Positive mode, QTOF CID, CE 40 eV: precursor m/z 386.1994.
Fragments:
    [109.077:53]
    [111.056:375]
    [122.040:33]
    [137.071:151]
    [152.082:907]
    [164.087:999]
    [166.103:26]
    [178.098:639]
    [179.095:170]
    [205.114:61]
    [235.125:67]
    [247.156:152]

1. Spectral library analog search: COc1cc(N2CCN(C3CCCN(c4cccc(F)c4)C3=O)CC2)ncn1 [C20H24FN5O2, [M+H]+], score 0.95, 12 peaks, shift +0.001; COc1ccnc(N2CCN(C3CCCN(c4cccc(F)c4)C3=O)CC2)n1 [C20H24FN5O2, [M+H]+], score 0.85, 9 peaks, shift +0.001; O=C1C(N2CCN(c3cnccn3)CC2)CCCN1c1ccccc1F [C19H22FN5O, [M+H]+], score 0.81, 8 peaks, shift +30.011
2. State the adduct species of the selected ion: [M+H]+
3. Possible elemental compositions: C11H26F2N9O2P (+1.6 ppm), C20H24FN5O2 (+1.9 ppm), C17H28ClF4N3 (+3.5 ppm), C23H31NS2 (+6.1 ppm), C11H28ClN9O4 (-8.2 ppm); 57 CHNOPSFCl formulas within 10 ppm
4. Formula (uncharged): C20H24FN5O2
5. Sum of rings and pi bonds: 11
6. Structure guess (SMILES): COc1cc(N2CCN(C3CCCN(c4ccccc4F)C3=O)CC2)ncn1
